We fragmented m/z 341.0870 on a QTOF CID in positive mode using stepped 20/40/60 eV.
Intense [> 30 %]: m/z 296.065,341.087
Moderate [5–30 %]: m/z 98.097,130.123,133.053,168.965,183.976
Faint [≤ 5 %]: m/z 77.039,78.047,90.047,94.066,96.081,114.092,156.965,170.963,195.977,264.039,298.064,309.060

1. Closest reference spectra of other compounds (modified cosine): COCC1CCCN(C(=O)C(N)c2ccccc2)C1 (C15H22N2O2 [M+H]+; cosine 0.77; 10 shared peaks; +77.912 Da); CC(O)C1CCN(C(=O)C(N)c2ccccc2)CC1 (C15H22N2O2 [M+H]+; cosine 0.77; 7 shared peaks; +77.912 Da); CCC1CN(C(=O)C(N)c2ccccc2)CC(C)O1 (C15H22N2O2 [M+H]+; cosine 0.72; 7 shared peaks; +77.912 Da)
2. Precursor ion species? [M+H]+
3. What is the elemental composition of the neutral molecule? C15H21BrN2O2
4. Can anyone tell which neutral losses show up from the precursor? CH3NO (formamide (or NH3 + CO)) to 296.065
5. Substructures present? amide, methoxy, tertiary amine, benzene ring, piperidine, aryl bromide
6. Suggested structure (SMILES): COCC1CCN(C(C(N)=O)c2cccc(Br)c2)CC1
